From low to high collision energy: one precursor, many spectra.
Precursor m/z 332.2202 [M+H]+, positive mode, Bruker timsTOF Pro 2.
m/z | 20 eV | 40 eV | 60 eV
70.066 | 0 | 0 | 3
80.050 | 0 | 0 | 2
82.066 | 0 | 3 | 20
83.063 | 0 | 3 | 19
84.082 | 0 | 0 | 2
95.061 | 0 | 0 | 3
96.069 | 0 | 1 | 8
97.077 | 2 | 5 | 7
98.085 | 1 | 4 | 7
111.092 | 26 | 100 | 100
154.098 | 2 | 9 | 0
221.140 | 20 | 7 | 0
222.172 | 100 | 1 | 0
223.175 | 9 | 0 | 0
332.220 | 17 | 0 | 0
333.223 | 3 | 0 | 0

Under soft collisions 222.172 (C11H20N5+) leads; under hard collisions 111.092 (C6H11N2+) leads.
{"fragments": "222.172 C11H20N5+; 221.140 C11H17N4O+; 111.092 C6H11N2+; 82.066 C5H8N+", "formula": "C16H25N7O", "smiles": "CCc1nnc(CN2CCN(C)C(c3nc(C4CC4)no3)C2)n1C"}
